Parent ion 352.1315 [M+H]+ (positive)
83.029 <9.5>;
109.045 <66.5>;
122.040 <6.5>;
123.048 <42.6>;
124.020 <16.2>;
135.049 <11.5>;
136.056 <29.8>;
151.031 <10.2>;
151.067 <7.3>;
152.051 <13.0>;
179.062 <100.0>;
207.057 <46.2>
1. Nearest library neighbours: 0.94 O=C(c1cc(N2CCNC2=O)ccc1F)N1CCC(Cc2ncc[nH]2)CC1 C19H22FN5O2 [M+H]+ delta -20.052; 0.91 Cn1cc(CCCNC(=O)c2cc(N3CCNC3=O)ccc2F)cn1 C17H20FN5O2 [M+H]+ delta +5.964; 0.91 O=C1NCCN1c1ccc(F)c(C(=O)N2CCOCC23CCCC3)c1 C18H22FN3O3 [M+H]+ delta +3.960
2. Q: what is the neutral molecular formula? C16H18FN3O5
3. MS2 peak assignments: 207.057 C10H8FN2O2+, 179.062 C9H8FN2O+, 152.051 C8H7FNO+, 151.031 C7H4FN2O+, 136.056 C8H7FN+, 135.049 C8H6FN+, 123.048 C7H6FN+, 109.045 C7H6F+
4. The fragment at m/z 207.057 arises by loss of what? C6H11NO3
5. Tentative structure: O=C(O)CC1COCCN1C(=O)c1cc(N2CCNC2=O)ccc1F
6. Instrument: Bruker timsTOF Pro 2
7. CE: 60 eV
8. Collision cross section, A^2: 175.2
